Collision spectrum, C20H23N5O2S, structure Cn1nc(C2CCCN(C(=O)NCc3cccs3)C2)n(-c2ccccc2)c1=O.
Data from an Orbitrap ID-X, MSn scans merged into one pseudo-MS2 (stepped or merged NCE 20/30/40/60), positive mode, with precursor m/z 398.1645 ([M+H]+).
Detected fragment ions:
mzs <- c(44.979, 53.039, 68.979, 97.010, 188.082, 200.082, 230.129, 240.113, 242.129, 259.155, 268.108, 285.135, 398.164)
intensities <- c(0.20, 0.41, 0.03, 1.00, 0.11, 0.04, 0.02, 0.03, 0.04, 0.02, 0.05, 0.34, 0.06)
ann <- c(NA, "C4H5+", NA, "C5H5S+", "C10H10N3O+", "C11H10N3O+", "C13H16N3O+", "C14H14N3O+", "C14H16N3O+", "C14H19N4O+", "C15H14N3O2+", "C15H17N4O2+", "C20H24N5O2S+")
